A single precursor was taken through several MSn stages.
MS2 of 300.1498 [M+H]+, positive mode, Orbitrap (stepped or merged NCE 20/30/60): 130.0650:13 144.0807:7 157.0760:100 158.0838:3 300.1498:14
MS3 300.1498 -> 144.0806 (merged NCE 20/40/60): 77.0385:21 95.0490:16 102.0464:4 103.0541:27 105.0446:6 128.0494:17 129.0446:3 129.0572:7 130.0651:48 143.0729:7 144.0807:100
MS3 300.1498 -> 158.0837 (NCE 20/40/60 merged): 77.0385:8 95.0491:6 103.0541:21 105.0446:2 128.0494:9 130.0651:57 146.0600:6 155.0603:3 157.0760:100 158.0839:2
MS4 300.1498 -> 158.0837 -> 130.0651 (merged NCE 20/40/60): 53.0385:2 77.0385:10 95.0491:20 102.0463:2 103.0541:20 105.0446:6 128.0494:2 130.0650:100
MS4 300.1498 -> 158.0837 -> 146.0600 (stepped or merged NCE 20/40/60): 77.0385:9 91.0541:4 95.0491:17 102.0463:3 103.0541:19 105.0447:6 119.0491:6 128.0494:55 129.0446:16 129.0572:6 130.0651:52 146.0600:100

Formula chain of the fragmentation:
C20H18N3+ -(C10H8N2)-> C10H10N+
C20H18N3+ -(C10H8N)-> C10H10N2+ -(CH2N)-> C9H8N+
Q: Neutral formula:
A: C20H17N3
Q: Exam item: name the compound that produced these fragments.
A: bis(quinolylmethyl)amine
Q: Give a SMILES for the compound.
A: c1ccc2nc(CNCc3ccc4ccccc4n3)ccc2c1
